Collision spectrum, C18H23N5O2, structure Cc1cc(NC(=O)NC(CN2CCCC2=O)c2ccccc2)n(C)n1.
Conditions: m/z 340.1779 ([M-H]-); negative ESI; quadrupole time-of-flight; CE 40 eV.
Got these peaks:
77.039 4% "C6H5-", 84.045 26% "C4H6NO-", 95.049 28% "C6H7O-", 108.056 3% "C5H6N3-", 110.073 100% "C5H8N3-", 118.066 8% "C8H8N-"
Collision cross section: 188.0
